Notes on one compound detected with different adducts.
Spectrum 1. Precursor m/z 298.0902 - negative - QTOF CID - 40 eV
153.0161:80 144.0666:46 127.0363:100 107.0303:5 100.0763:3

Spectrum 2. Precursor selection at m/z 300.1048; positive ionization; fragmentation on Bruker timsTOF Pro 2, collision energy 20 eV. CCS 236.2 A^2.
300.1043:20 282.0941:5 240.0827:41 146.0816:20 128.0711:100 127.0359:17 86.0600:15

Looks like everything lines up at 299.0975 from 298.0902 as [M-H]-; 299.0975 from 300.1048 as [M+H]+ neutral.
Question: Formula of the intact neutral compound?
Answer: C14H15F2NO4
Question: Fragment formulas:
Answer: from the [M+H]+ precursor, 240.0827 C12H12F2NO2+, 146.0816 C6H12NO3+, 128.0711 C6H10NO2+, 127.0359 C7H5F2+, 86.0600 C4H8NO+
Question: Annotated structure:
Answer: c1cc(F)c(F)c(CC(=O)N2CCOC(CC(=O)O)C2)c1
Question: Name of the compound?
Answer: 2-{4-[2-(2,3-difluorophenyl)acetyl]morpholin-2-yl}acetic acid
